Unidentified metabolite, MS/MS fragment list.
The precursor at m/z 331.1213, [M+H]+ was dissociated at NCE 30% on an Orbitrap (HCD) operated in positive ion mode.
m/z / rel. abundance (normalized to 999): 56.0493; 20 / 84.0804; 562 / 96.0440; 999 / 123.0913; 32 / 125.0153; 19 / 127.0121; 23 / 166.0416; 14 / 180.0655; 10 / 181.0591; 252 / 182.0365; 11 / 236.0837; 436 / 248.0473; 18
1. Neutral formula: C18H19ClN2O2
2. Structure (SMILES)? O(c1ccncc1)C1CCN(C(=O)Cc2ccc(Cl)cc2)CC1
